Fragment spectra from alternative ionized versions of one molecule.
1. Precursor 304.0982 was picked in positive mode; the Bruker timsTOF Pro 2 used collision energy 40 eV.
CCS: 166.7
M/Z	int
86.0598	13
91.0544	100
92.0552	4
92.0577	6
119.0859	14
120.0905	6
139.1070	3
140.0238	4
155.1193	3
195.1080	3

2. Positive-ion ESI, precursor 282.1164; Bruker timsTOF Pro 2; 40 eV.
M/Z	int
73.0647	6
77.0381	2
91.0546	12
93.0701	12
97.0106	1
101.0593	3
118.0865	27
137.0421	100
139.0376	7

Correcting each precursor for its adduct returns 281.1090 from 304.0982 as [M+Na]+; 281.1091 from 282.1164 as [M+H]+.
Q: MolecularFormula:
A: C14H19NO3S
Q: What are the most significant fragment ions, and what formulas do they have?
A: from the [M+H]+ precursor, 139.0376 C7H7O3+; 137.0421 C8H9S+; 118.0865 C5H12NO2+; 93.0701 C7H9+; 91.0546 C7H7+
Q: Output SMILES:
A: COC(=O)C(C)(C)NC(=O)CSc1ccc(C)cc1
